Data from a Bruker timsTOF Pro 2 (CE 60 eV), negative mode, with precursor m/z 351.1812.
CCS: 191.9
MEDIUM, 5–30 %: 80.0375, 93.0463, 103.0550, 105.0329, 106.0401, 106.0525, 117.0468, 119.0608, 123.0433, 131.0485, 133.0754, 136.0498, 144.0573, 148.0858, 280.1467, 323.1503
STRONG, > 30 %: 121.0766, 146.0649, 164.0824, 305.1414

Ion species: [M-H]-
What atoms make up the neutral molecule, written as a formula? C20H24N4O2
Assign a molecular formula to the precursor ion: C20H23N4O2-
Annotated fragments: 323.1503 C18H19N4O2-; 305.1414 C18H17N4O-; 280.1467 C17H18N3O-; 164.0824 C8H10N3O-; 121.0766 C7H9N2-; 106.0525 C6H6N2-; 105.0329 C7H5O-; 80.0375 C4H4N2-
What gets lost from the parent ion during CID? C2H4 (ethylene) to 323.1503
Propose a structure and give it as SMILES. NC(=O)c1c[nH]nc1C1CCCN(C(=O)c2ccc(C3CCC3)cc2)C1
